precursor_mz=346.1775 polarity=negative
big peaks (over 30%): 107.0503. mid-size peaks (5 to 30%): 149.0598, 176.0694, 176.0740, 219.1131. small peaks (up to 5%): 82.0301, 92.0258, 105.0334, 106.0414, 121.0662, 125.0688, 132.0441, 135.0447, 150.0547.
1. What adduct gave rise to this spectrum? [M-H]-
2. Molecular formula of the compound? C18H25N3O4
3. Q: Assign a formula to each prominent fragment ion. 219.1131 C12H15N2O2-, 150.0547 C8H8NO2-, 149.0598 C9H9O2-, 135.0447 C8H7O2-, 107.0503 C7H7O-
4. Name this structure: 1-[4-(2-hydroxy-4-methylbenzoyl)piperazin-1-yl]-2-(morpholin-4-yl)ethan-1-one
5. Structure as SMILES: Cc1ccc(C(=O)N2CCN(C(=O)CN3CCOCC3)CC2)c(O)c1
6. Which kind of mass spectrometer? Bruker timsTOF Pro 2
7. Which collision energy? 60 eV
8. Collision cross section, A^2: 190.9
